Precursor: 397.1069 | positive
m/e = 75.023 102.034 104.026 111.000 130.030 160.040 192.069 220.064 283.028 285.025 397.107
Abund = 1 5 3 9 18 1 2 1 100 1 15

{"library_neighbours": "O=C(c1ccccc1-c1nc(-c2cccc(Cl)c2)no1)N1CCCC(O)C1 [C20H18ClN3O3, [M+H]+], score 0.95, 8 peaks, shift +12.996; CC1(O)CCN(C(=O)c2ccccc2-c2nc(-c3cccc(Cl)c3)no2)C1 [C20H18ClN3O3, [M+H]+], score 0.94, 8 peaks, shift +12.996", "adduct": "[M+H]+", "formula": "C20H17ClN4O3", "fragments": "283.028 C15H8ClN2O2+; 130.030 C8H4NO+; 111.000 C6H4Cl+", "smiles": "CNC(=O)C1CN(C(=O)c2ccccc2-c2nc(-c3cccc(Cl)c3)no2)C1", "instrument": "Bruker timsTOF Pro 2", "collision_energy": "20/40/60 eV combined", "ccs": "186.3"}
